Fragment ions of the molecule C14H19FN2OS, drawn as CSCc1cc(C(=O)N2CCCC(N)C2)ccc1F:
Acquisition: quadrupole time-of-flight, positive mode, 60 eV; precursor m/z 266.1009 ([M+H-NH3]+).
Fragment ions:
83.029 ... 51
89.040 ... 26
107.029 ... 519 "C7H4F+"
108.037 ... 999 "C7H5F+"
109.046 ... 44 "C7H6F+"
136.031 ... 149
137.039 ... 85
138.999 ... 33
220.114 ... 25 "C13H15FNO+"
Ion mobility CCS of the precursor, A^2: 158.2
